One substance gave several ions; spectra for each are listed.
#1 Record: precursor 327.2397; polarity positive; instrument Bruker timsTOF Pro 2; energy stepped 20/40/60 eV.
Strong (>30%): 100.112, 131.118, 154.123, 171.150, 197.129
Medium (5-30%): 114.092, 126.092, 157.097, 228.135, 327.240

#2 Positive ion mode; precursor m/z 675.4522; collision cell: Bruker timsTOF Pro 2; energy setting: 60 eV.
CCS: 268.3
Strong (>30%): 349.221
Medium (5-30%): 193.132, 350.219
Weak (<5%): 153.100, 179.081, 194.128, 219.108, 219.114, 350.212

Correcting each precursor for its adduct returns 326.2324 from 327.2397 as [M+H]+; 326.2315 from 675.4522 as [2M+Na]+.
formula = C16H30N4O3
fragments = from the [M+H]+ precursor, 197.129 C10H17N2O2+, 171.150 C9H19N2O+, 154.123 C9H16NO+, 131.118 C6H15N2O+, 100.112 C6H14N+
smiles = CC(C)NC(=O)CCNC(=O)NCCC(=O)N1CCCCCC1
